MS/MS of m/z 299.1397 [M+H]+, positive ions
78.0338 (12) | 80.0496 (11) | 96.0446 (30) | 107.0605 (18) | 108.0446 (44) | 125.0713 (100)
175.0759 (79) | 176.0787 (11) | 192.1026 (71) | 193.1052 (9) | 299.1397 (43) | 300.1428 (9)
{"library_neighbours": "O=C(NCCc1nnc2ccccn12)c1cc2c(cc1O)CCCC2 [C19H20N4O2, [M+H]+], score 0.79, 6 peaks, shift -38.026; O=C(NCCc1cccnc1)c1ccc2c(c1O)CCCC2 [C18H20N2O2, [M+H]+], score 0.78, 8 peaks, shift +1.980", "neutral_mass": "298.1317", "candidate_formulas": "C17H18N2O3 (+2.3 ppm), C14H25ClF2S (-3.1 ppm), C14H22ClF3O (+4.3 ppm), C9H22N4O5S (+4.5 ppm), C11H19N6O2P (+5.7 ppm); 33 CHNOPSFCl formulas within 10 ppm", "formula": "C17H18N2O3", "smiles": "O=C(NCc1ccc(O)nc1)c1ccc2c(c1O)CCCC2", "instrument": "Bruker timsTOF Pro 2", "collision_energy": "20/40/60 eV combined", "ccs": "181.8"}
